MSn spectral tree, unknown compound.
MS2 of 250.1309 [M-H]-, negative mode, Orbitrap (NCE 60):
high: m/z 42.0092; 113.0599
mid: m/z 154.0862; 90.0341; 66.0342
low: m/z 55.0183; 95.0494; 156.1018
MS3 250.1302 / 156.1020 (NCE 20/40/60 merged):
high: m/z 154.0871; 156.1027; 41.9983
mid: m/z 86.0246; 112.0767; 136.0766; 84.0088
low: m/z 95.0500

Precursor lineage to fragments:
C11H16N5O2-, minus C3H2N4 gives C8H14NO2-
{"formula": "C11H17N5O2", "smiles": "CC1(C)CC1C(=O)N1CCOC(c2nn[nH]n2)C1", "name": "4-[(1S)-2,2-dimethylcyclopropanecarbonyl]-2-(1H-1,2,3,4-tetrazol-5-yl)morpholine"}
